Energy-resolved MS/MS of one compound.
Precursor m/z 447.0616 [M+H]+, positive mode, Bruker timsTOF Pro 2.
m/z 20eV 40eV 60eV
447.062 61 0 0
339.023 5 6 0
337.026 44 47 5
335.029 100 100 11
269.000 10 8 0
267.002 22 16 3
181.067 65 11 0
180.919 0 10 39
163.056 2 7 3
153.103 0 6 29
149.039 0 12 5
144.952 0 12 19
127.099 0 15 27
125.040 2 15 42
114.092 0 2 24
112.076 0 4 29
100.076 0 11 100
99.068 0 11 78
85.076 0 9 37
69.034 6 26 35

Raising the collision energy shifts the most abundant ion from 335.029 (C12H16ClN2O3S2+) to 100.076 (C5H10NO+).
Fragments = 335.029 C12H16ClN2O3S2+; 181.067 C10H10FO2+; 127.099 C7H13NO+; 125.040 C7H6FO+; 114.092 C6H12NO+; 112.076 C6H10NO+; 100.076 C5H10NO+; 99.068 C5H9NO+
Formula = C18H20ClFN2O4S2
Smiles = C1CN(S(=O)(=O)c2ccc(Cl)s2)CCN1C(=O)CCCOc1ccc(F)cc1
